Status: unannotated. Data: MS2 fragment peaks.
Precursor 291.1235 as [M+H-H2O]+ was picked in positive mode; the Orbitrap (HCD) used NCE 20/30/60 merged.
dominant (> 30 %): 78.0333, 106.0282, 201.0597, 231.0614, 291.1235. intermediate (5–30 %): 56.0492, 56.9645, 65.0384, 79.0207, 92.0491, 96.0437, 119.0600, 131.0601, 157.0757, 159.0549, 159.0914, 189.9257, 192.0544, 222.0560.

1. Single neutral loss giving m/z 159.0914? C7H4N2O
2. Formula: C17H16N4O2
3. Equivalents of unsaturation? 12
4. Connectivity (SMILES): Cc1c(NC(=O)c2cccnc2)c(=O)n(-c2ccccc2)n1C
5. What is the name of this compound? nifenazone
